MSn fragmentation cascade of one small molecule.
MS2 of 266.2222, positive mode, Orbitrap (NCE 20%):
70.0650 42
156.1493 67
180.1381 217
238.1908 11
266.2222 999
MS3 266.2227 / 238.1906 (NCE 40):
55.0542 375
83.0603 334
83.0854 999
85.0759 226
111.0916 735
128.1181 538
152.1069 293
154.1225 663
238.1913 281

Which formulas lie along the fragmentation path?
C15H28N3O+, minus C2H4 gives C13H24N3O+
Adduct	[M+H]+
Formula	C15H27N3O
Smiles	O=C(CC1CCCC1)N1CCC(N2CCNCC2)C1
